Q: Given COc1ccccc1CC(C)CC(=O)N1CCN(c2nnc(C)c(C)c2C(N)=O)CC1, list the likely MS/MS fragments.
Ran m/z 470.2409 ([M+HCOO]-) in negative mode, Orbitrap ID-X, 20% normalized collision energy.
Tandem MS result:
big peaks [over 30%]	41.9980 [CNO-], 44.9976, 424.2354 [C23H30N5O3-]
small peaks [up to 5%]	381.2302 [C22H29N4O2-]
